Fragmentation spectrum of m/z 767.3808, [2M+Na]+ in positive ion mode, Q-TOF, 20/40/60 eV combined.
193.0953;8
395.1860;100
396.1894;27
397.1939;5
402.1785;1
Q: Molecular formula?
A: C20H25FN4O2
